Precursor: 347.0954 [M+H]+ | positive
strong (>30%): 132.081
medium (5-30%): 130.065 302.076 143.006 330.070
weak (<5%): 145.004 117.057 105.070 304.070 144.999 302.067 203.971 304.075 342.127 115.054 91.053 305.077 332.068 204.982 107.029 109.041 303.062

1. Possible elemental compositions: C9H17F6N2O3P (+0.1 ppm), C18H16ClFN2O2 (-0.9 ppm), C13H16ClF5N2O (+2.9 ppm), C12H16F5N2O2P (+3.4 ppm), C13H18F4O4S (+5.6 ppm); 103 CHNOPSFCl formulas within 10 ppm
2. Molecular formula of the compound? C18H16ClFN2O2
3. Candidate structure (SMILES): NC(=O)C1Cc2ccccc2CN1C(=O)Cc1c(F)cccc1Cl
4. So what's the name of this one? 2-[2-(2-chloro-6-fluorophenyl)acetyl]-1,2,3,4-tetrahydroisoquinoline-3-carboxamide
5. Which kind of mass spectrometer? Bruker timsTOF Pro 2
6. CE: stepped 20/40/60 eV
7. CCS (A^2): 250.7
